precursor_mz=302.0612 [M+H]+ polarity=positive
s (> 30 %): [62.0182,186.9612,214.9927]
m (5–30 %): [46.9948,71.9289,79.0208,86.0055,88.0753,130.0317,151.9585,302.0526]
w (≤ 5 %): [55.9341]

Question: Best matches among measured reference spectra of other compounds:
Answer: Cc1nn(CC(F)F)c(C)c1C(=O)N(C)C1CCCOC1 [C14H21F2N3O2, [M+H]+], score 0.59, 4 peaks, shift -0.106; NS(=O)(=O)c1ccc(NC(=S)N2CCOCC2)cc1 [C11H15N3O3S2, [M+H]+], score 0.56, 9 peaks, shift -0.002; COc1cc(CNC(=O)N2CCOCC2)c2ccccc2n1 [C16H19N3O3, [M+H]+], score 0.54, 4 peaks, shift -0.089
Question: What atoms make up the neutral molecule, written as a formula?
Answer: C13H16ClNO3S
Question: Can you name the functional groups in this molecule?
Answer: phenol; benzene ring; morpholine; aryl chloride
Question: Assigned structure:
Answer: CCOc1cc(C(=S)N2CCOCC2)cc(Cl)c1O
Question: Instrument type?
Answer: Orbitrap ID-X
Question: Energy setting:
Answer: 45% (normalized)
